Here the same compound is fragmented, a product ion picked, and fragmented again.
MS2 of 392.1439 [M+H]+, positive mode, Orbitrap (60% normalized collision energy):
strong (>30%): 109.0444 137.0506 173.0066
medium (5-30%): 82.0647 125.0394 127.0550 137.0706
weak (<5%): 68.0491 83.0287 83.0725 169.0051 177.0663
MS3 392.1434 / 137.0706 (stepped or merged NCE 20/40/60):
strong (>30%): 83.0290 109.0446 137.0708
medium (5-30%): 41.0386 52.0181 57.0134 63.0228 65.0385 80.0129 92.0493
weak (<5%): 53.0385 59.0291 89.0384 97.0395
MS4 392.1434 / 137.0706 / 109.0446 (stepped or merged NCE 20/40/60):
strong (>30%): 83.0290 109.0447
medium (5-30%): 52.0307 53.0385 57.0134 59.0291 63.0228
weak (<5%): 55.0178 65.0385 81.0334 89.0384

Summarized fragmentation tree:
C19H23FN3O3S+, minus C12H14FNO2S gives C7H9N2O+
Chemical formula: C19H22FN3O3S. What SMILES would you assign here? C1(COc2ccc(C3CC3)nn2)CCN(S(=O)(=O)c2ccc(F)cc2C)C1.
